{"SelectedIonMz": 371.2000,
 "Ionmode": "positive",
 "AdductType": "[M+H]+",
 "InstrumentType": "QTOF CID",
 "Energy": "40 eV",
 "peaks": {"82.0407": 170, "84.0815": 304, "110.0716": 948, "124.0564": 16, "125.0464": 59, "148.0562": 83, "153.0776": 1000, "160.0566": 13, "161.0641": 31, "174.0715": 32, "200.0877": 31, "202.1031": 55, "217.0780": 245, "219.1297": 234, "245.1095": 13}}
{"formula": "C19H23FN6O", "smiles": "CCn1ncnc1CNC(=O)N1CCC(c2c[nH]c3ccc(F)cc23)CC1", "name": "N-[(1-ethyl-1H-1,2,4-triazol-5-yl)methyl]-4-(5-fluoro-1H-indol-3-yl)piperidine-1-carboxamide"}
